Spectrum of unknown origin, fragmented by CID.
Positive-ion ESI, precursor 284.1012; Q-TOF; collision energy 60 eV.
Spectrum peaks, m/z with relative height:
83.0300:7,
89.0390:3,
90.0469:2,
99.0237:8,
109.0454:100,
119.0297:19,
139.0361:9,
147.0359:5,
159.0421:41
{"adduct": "[M+H]+", "formula": "C13H12F3N3O", "smiles": "FC(F)(F)c1cccc(CNc2nc(C3CC3)no2)c1"}
